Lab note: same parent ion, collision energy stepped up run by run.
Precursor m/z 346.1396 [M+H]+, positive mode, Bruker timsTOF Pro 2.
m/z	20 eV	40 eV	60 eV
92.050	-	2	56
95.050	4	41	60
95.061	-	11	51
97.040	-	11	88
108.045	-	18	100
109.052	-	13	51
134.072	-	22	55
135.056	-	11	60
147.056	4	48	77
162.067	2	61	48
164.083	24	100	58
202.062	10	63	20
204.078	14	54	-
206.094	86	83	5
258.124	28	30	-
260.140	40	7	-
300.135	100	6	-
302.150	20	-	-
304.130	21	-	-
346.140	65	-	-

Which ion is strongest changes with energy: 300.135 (C16H18N3O3+) at the low end, 108.045 (C6H6NO+) at the high end.
fragments: 304.130 C15H18N3O4+; 302.150 C16H20N3O3+; 300.135 C16H18N3O3+; 260.140 C14H18N3O2+; 258.124 C14H16N3O2+; 206.094 C10H12N3O2+; 204.078 C10H10N3O2+; 202.062 C10H8N3O2+
formula: C17H19N3O5
smiles: Cc1nc(COc2ccc(NC(=O)C3(C(=O)O)CC3(C)C)cc2)no1
